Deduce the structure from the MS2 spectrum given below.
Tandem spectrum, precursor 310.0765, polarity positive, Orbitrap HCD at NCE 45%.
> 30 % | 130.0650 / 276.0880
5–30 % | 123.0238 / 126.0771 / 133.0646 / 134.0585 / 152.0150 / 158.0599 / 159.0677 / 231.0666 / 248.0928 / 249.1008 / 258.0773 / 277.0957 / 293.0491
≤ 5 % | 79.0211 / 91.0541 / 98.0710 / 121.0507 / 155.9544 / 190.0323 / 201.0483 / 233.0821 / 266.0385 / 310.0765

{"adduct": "[M+H]+", "formula": "C15H11N5OS", "groups": "phenol, thioether, benzene ring, pyridine, imidazole, pyrimidine", "smiles": "Oc1cc(CSc2ncnc3nc[nH]c23)c2ccccc2n1"}
